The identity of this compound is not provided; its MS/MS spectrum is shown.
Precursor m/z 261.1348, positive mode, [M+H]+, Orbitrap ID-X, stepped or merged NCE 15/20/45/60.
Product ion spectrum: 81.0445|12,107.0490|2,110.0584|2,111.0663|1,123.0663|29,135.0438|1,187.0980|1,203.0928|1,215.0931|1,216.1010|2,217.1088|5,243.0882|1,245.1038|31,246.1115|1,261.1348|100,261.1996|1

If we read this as [M+H]+, the neutral should be 261.1348 - 1.0073 = 260.1275 Da.
Entry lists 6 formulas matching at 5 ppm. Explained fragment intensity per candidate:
C13H16N4O2 +0.8 ppm, 99%
C13H24OS2 +2.6 ppm, 47%
C8H19F3N4S -2.8 ppm, 37%
C10H17FN4O3 -3.6 ppm, 95%
C8H17ClN8 +4.0 ppm, 95%
C13H16N4O2 accounts for m/z 187.0980 as C10H11N4+, something the runner-up C8H17ClN8 cannot do.
The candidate C13H16N4O2 wins on explained fragment intensity; error +0.8 ppm, RDBE 8.
Annotated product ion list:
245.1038 C12H13N4O2+, loss of CH4
217.1088 C11H13N4O+, loss of C2H4O
123.0663 C5H7N4+, loss of C8H10O2
Identification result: Diaveridine (C13H16N4O2) with SMILES COc1ccc(Cc2cnc(N)nc2N)cc1OC.
Class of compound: Benzenoids > Benzene and substituted derivatives > Methoxybenzenes
